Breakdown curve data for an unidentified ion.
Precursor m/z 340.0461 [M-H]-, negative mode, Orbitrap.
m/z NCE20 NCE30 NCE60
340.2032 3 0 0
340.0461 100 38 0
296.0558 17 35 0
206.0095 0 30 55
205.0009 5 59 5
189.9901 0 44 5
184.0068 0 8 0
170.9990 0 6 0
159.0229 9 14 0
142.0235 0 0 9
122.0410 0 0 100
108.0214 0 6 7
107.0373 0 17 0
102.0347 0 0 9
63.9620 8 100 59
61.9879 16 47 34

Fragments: 296.0558 C14H12F2NO2S-; 206.0095 C7H6F2NO2S-; 205.0009 C7H5F2NO2S-; 189.9901 C7H4F2O2S-; 63.9620 O2S-
Formula: C15H13F2NO4S
Smiles: OC(=O)c1cccc(CNS(=O)(=O)c2ccc(C(F)F)cc2)c1
